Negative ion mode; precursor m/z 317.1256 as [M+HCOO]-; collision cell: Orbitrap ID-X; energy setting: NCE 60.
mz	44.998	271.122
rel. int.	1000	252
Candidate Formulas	C14H16N4O2 (+0.3 ppm), C11H20ClF3N2 (+2.5 ppm), C8H22Cl2N6 (-3.3 ppm); 9 CHNOPSFCl formulas within 5 ppm
Formula	C14H16N4O2
